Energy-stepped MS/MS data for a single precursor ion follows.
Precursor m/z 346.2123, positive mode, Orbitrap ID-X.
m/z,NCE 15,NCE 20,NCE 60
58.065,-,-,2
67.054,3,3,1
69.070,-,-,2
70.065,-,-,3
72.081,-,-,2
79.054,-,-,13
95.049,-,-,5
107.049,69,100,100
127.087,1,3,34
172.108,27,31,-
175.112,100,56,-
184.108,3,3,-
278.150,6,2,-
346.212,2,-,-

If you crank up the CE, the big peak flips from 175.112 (C12H15O+) to 107.049 (C7H7O+).
- Which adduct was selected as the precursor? [M+H]+
- Formula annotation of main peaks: 175.112 C12H15O+; 172.108 C7H14N3O2+; 127.087 C6H11N2O+; 107.049 C7H7O+; 79.054 C6H7+
- State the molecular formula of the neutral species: C19H27N3O3
- In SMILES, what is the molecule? C(=O)(NCc1ccccc1OC1CCCC1)N1CC(=O)N(C)C(C)C1
